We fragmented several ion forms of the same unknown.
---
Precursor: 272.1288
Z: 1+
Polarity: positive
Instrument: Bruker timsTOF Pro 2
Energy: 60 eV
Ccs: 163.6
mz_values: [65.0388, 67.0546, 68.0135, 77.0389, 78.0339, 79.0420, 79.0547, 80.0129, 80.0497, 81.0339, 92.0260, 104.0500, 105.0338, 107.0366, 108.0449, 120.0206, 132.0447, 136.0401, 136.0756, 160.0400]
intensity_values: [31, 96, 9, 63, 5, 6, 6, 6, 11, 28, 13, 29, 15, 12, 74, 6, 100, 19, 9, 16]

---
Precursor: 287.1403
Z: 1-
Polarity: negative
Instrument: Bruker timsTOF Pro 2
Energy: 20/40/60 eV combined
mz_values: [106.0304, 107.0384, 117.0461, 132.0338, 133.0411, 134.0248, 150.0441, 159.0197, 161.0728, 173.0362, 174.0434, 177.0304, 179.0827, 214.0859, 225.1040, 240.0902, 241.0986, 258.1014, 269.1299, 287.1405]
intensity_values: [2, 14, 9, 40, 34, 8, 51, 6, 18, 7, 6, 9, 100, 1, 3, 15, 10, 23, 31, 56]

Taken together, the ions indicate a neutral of 288.1481 from 272.1288 as [M+H-NH3]+, 288.1476 from 287.1403 as [M-H]-.
{"formula": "C16H20N2O3", "fragments": "from the [M-H]- precursor, 269.1299 C16H17N2O2-, 179.0827 C9H11N2O2-, 150.0441 C7H6N2O2-, 133.0411 C7H5N2O-, 132.0338 C7H4N2O-", "smiles": "CCOc1ccc(NC(=O)CC2C=CCC2)c(C(N)=O)c1"}
